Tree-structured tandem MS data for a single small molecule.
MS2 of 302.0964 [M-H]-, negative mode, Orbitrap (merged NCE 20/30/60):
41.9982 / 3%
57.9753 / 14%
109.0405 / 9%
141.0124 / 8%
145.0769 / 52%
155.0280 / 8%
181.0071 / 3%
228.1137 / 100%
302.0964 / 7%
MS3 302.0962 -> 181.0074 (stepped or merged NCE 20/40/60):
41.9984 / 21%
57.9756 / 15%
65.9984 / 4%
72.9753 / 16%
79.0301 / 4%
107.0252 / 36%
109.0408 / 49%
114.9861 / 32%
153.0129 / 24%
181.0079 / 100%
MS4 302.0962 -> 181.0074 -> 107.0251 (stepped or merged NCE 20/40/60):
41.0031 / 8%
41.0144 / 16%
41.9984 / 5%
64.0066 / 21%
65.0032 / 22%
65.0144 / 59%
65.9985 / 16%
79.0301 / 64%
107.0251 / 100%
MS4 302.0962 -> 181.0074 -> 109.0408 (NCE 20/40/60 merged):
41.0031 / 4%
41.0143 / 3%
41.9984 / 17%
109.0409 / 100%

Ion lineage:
C15H16N3O2S- -(C8H11N)-> C7H5N2O2S- -(C2H2OS)-> C5H3N2O-
C15H16N3O2S- -(C8H11N)-> C7H5N2O2S- -(C2OS)-> C5H5N2O-
{"formula": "C15H17N3O2S", "smiles": "Cc1ccc(C)c(NC(=O)CSc2nc(=O)cc(C)[nH]2)c1"}
